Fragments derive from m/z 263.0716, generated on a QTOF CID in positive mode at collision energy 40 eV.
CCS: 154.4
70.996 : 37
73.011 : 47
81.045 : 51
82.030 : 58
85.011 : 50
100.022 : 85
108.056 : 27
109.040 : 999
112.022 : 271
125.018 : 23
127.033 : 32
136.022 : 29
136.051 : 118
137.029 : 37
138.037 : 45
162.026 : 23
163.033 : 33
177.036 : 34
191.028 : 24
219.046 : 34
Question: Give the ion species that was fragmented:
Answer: [M+H]+
Question: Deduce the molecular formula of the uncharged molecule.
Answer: C10H10N6OS
Question: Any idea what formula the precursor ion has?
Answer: C10H11N6OS+
Question: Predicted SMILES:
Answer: n1cc(C)sc1Cn1nnc2c(cnn2C)c1=O
